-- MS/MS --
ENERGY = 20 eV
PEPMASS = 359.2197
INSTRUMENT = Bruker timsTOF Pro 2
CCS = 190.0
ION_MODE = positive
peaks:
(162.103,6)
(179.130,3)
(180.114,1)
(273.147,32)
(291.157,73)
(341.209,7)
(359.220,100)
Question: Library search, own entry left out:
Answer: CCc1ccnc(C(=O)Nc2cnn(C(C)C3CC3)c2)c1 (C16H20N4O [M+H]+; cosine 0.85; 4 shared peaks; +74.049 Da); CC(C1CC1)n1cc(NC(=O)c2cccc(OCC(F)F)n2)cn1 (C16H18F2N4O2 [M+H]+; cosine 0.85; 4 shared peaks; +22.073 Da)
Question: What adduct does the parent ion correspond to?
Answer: [M+H]+
Question: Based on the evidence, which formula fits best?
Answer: C18H26N6O2
Question: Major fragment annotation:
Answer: 341.209 C18H25N6O+, 291.157 C13H19N6O2+, 273.147 C13H17N6O+, 162.103 C9H12N3+
Question: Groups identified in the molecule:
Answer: amide; alcohol; pyrazole
Question: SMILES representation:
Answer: Cn1cnnc1C1CC(O)C(CNC(=O)c2ccnn2C2CCCC2)C1
